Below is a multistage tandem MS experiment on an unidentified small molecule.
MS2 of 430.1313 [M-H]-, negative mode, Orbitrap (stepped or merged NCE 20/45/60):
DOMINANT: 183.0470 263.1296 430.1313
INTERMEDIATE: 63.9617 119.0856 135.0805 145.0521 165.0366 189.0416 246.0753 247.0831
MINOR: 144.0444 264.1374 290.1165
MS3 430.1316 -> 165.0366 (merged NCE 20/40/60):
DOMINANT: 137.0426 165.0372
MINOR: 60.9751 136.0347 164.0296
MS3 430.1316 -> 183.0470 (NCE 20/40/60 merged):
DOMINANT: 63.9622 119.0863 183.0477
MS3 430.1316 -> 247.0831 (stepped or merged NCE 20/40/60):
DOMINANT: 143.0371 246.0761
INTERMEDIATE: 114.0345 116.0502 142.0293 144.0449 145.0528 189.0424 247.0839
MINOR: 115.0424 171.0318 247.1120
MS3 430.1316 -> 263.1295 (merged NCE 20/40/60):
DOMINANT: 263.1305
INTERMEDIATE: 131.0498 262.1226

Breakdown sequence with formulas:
C22H24NO6S- -(C9H11O2S)-> C13H13NO4-
FORMULA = C22H25NO6S
SMILES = O(C)CCOC(=O)c1c(C)oc2ccc(NS(=O)(=O)c3c(C)cc(C)cc3C)cc12
